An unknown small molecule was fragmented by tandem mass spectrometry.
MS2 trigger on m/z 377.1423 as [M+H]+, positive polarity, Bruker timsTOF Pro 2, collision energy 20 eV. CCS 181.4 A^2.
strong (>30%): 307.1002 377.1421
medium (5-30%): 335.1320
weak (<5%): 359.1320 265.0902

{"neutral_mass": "376.1347", "precursor_ion": "C18H19F2N4O3+", "fragments": "359.1320 C18H17F2N4O2+, 335.1320 C16H17F2N4O2+, 307.1002 C14H13F2N4O2+", "neutral_losses": "H2O (water) to 359.1320; C2H2O (ketene) to 335.1320", "formula": "C18H18F2N4O3", "rdbe": "11", "groups": "amide; benzene ring; pyridine; aryl fluoride", "smiles": "CC(=O)Nc1cc(NC(=O)c2ccnc(NC(=O)C(C)C)c2)c(F)cc1F", "name": "N-(5-acetamido-2,4-difluorophenyl)-2-(2-methylpropanamido)pyridine-4-carboxamide"}
